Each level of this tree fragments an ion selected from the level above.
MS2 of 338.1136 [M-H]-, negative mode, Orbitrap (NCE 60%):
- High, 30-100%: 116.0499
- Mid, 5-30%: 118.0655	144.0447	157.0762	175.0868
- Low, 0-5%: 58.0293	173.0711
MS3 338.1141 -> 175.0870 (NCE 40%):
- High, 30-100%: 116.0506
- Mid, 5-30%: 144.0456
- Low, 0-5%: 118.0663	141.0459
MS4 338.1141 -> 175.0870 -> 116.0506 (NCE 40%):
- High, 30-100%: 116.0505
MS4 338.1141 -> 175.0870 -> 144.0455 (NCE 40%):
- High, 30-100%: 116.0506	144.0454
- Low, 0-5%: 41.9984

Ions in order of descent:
C18H16N3O4- -(C8H5NO3)-> C10H11N2O- -(C2H5NO)-> C8H6N-
C18H16N3O4- -(C8H5NO3)-> C10H11N2O- -(CH5N)-> C9H6NO-
Write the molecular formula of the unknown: C18H17N3O4. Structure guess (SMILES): CNC(=O)C1Cc2ccccc2N1C(=O)Nc1ccc2c(c1)OCO2.
